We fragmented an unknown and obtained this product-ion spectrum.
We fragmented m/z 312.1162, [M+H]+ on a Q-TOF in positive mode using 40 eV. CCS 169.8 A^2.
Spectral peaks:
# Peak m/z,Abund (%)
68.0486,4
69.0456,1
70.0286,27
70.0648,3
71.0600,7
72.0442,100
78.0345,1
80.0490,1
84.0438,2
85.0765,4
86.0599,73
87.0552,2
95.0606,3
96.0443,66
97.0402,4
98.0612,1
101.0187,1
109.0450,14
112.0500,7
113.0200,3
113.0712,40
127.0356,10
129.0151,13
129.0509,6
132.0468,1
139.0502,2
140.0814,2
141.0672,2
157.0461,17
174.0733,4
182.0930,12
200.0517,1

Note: [M+H]+ assumed; M = 312.1162 - 1.0073 = 311.1089 Da.
formula_candidates=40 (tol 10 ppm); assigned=C14H15F2N3O3; error=+2.5 ppm; rdbe=8
Fragment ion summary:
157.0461 C8H7F2O+, loss of C6H9N3O2
113.0712 C5H9N2O+, loss of C9H7F2NO2
96.0443 C5H6NO+, loss of C9H10F2N2O2
72.0442 C3H6NO+, loss of C11H10F2N2O2
70.0286 C3H4NO+, loss of C11H12F2N2O2
Observed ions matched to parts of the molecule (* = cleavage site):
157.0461 *CCOc1ccc(F)cc1F
113.0712 *Nc1c(C)noc1C
96.0443 *c1c(C)noc1C
72.0442 *CCNC(*)=O
Structure: Cc1noc(C)c1NC(=O)NCCOc1ccc(F)cc1F (C14H15F2N3O3).
